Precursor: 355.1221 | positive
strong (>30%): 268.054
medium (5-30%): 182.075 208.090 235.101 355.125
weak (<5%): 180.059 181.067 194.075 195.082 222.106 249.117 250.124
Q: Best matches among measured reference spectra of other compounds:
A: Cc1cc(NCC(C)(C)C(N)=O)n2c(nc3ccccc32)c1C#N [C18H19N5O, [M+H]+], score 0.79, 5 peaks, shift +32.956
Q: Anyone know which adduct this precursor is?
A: [M+H]+
Q: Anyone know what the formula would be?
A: C18H18N4O2S
Q: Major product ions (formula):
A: 268.054 C14H10N3OS+
Q: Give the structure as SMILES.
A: Cc1cc(-c2nc3ncccc3o2)ccc1NC(=S)NC(=O)C(C)C
Q: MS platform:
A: Orbitrap ID-X
Q: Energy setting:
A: 45% (normalized)
